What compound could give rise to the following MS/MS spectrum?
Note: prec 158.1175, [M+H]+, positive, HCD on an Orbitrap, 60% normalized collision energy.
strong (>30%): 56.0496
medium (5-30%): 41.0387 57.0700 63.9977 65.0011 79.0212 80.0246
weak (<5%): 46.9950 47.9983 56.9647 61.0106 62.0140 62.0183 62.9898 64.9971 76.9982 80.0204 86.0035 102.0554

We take [M+H]+, so the intact neutral weighs 158.1175 - 1.0073 = 157.1102 Da.
Only C8H15NO2 is consistent with the accurate mass at 5 ppm (-0.4 ppm, RDBE 2).
How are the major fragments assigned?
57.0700 C4H9+, loss of C4H7NO2; butyl cation
56.0496 C3H6N+, loss of C5H10O2
41.0387 C3H5+, loss of C5H11NO2
Hence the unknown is CC(C)(C)N1CCC1C(=O)O, corresponding to C8H15NO2.
